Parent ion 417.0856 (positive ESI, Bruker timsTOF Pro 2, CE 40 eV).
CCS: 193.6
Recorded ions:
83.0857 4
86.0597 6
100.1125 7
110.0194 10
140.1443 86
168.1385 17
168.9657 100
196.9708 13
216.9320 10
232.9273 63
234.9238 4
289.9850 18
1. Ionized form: [M+H]+
2. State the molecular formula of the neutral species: C17H25BrN2O3S
3. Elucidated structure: Cc1cc(Br)ccc1S(=O)(=O)NC(C)(C)C(=O)NCC1CCCC1
